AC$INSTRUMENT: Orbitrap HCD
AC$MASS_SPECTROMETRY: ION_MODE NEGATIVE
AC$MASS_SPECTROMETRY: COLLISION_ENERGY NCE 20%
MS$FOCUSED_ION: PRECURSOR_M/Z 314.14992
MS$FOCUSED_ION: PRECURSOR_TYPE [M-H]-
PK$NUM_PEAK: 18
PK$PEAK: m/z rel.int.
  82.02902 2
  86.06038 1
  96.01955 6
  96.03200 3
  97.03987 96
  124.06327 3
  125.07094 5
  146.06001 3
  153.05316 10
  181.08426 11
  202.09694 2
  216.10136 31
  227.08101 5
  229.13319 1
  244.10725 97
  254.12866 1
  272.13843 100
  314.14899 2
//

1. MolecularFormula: C17H21N3O3
2. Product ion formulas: 272.13843 C15H18N3O2-, 244.10725 C13H14N3O2-, 97.03987 C4H5N2O-
3. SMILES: c1(C)cc(NC(=O)C(Cc2ccccc2)NC(=O)C(C)C)no1
